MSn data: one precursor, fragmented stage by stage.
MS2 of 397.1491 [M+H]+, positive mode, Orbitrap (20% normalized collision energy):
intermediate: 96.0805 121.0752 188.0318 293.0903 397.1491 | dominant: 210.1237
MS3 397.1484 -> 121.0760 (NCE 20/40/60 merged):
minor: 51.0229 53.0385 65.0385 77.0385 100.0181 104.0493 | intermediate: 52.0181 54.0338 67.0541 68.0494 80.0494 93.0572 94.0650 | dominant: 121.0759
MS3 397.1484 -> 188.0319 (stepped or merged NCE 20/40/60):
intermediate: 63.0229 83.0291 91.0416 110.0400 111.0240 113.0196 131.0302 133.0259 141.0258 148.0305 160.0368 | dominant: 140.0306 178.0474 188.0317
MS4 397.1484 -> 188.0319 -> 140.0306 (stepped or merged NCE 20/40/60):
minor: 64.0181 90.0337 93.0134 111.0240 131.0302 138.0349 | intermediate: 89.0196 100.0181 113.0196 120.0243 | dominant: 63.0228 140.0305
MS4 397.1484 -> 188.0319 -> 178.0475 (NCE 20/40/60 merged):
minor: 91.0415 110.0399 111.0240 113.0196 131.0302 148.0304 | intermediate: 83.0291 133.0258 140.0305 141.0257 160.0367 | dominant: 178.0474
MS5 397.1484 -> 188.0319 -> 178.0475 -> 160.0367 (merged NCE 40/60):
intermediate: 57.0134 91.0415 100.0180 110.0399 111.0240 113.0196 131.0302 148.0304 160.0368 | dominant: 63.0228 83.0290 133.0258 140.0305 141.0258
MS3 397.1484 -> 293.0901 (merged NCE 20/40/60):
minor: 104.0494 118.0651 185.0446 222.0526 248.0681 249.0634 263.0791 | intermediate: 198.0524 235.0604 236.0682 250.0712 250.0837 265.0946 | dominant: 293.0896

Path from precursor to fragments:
C18H20F3N4O3+ -(C11H11F3N2O3)-> C7H9N2+
C18H20F3N4O3+ -(C10H15N3O2)-> C8H5F3NO+ -(CHFO)-> C7H4F2N+
{"formula": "C18H19F3N4O3", "smiles": "COCc1nnc(C23CCC2CCN3C(=O)Cc2cc(C(F)(F)F)ccn2)o1"}
